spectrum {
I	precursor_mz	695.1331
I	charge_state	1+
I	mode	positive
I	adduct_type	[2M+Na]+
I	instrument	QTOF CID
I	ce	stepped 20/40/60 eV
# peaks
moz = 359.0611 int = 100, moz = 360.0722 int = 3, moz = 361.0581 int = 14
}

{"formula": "C14H16N4O2S2", "rdbe": "9"}
